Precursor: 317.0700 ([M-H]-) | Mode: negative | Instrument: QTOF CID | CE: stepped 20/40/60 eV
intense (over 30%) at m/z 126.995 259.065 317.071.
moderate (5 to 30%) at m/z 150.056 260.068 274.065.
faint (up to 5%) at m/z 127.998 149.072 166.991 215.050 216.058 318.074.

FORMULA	C16H15ClN2O3
SMILES	NC(=O)Cc1ccc(NC(=O)COc2ccc(Cl)cc2)cc1
